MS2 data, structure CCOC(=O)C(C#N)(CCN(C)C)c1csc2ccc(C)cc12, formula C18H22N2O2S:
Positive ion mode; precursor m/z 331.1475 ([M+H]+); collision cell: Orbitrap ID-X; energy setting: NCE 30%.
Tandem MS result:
**above 30% of base peak** 231.048 [C13H11O2S+] 331.148 [C18H23N2O2S+]
**5-30%** 187.058 [C12H11S+] 258.058 [C14H12NO2S+] 259.126 [C15H19N2S+] 214.069 [C13H12NS+] 148.034 [C9H8S+] 175.058 176.066
**below 5%** 58.065 [C3H8N+] 72.081 [C4H10N+] 244.103 [C14H16N2S+]
